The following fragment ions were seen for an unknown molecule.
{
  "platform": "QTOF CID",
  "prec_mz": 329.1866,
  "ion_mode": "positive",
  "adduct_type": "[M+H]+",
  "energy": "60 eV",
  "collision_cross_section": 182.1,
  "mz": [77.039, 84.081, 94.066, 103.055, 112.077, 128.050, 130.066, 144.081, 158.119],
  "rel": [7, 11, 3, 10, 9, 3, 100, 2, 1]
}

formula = C19H24N2O3
smiles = CCOC(=O)C1CCN(C(=O)CCc2c[nH]c3ccccc23)CC1
